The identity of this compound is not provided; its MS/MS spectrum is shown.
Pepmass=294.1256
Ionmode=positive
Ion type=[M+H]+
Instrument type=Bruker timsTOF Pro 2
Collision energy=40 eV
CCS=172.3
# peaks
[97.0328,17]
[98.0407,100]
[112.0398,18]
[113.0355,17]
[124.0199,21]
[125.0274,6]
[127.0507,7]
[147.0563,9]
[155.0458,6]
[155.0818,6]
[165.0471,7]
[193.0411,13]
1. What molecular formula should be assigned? C14H16FN3O3
2. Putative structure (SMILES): CCCN(C(=O)c1ccncc1F)C1CC(=O)N(C)C1=O
